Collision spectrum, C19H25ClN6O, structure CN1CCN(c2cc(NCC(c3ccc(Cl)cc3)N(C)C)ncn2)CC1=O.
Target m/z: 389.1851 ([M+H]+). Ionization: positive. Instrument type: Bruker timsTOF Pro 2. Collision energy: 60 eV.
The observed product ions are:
**Major [> 30 %]** 273.091	259.075	136.087	203.037
**Moderate [5–30 %]** 344.127	153.034	137.016	225.115
